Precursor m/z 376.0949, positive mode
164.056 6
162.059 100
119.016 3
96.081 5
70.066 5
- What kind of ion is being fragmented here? [M+H]+
- Formulas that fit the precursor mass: C15H16F3N3O3S (+3.1 ppm), C14H27Cl2NO2S2 (+4.3 ppm), C17H23ClFNOS2 (-4.6 ppm), C13H16ClF2N7S (+8.5 ppm), C15H14FN7O2S (-10.0 ppm); 133 CHNOPSFCl formulas within 10 ppm
- Formula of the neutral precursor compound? C15H16F3N3O3S
- Key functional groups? sulfone; tertiary amine; benzene ring; trifluoromethyl
- Canonical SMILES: CN(Cc1nc(-c2ccc(C(F)(F)F)cc2)no1)C1CCS(=O)(=O)C1
- Instrument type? Bruker timsTOF Pro 2
- Energy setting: 60 eV
- CCS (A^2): 187.4
